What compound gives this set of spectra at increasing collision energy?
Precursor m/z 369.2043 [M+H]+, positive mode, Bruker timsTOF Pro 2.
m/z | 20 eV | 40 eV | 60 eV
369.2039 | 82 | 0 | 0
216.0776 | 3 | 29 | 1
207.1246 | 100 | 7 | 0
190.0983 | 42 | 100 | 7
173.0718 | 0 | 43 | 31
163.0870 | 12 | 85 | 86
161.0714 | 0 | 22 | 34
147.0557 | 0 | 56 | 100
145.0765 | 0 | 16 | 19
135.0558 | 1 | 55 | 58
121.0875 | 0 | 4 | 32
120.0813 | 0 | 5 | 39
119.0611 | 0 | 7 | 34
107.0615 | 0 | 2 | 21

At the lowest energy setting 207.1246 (C10H15N4O+) is the base peak; at the highest, 147.0557 (C8H7N2O+) is.
1. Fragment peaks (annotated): 216.0776 C11H10N3O2+; 207.1246 C10H15N4O+; 190.0983 C10H12N3O+; 173.0718 C10H9N2O+; 163.0870 C9H11N2O+; 161.0714 C9H9N2O+; 147.0557 C8H7N2O+; 145.0765 C9H9N2+
2. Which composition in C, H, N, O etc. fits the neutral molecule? C19H24N6O2
3. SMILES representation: c1cc(CNC(=O)N2CCN(c3ncccc3C(N)=O)CC2)c(CC)cn1
